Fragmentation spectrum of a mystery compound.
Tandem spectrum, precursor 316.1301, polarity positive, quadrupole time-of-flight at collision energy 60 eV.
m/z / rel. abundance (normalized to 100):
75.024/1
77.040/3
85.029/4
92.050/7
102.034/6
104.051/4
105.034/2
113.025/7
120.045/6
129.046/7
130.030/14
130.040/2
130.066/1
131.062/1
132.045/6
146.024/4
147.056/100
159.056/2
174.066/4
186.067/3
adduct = [M+H]+
neutral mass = 315.1219
precursor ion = C16H18N3O4+
fragments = 147.056 C8H7N2O+, 132.045 C8H6NO+, 130.030 C8H4NO+, 129.046 C8H5N2+, 120.045 C7H6NO+, 113.025 C5H5O3+, 102.034 C7H4N+, 92.050 C6H6N+
diagnostic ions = 77.040 = phenyl
formula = C16H17N3O4
rdbe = 10
groups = carboxylic acid; amide; benzene ring; pyrimidine
smiles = CCN(Cc1nc2ccccc2c(=O)[nH]1)C(=O)C1CC1C(=O)O
